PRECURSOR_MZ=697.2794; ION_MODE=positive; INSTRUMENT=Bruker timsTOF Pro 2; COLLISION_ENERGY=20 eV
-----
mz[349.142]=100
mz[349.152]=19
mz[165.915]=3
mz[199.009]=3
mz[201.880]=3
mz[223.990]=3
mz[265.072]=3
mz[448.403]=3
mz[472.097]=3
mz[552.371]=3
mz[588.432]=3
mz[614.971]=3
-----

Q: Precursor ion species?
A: [2M+H]+
Q: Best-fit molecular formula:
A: C17H21ClN4O2
Q: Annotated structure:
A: CCCCc1nc(CNc2cc(N3CCCC3=O)ccc2Cl)no1
